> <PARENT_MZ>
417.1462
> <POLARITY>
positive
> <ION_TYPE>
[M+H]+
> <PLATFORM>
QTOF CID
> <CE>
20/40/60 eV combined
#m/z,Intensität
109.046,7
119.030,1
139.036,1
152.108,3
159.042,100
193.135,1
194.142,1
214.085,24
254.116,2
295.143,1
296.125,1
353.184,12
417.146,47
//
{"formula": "C19H23F3N2O3S", "groups": "lactam; sulfonamide; benzene ring; piperidine; trifluoromethyl", "smiles": "O=C1CCC2CN(S(=O)(=O)Cc3cccc(C(F)(F)F)c3)CCC2N1C1CC1"}
